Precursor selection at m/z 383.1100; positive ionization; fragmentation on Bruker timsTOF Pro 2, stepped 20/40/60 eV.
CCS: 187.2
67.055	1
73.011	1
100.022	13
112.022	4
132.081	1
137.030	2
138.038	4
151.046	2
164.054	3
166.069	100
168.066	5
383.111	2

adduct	[M+H]+
neutral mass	382.1021
candidate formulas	C10H24Cl2N4O7 (+1.4 ppm), C17H22N2O4S2 (+1.6 ppm), C11H15N10O4P (+3.1 ppm), C12H22F3O8P (+6.0 ppm), C10H23FN2O10S (-7.9 ppm); 166 CHNOPSFCl formulas within 10 ppm
formula	C17H22N2O4S2
fragments	166.069 C9H12NS+, 138.038 C7H8NS+, 112.022 C5H6NS+, 100.022 C4H6NS+
smiles	COc1ccc(S(=O)(=O)NC2(c3nc(C)cs3)CCCC2)cc1OC
